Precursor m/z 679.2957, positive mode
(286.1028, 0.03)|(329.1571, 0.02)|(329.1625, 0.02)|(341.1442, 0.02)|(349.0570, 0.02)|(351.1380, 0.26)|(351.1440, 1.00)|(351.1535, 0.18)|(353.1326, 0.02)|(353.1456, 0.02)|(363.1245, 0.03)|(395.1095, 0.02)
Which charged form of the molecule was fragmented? [2M+Na]+. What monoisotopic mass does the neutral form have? 328.1535. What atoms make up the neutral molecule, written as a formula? C17H20N4O3. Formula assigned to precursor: C34H40N8NaO6+. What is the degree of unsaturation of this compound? 10. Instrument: Bruker timsTOF Pro 2. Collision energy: 40 eV. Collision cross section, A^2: 251.7.
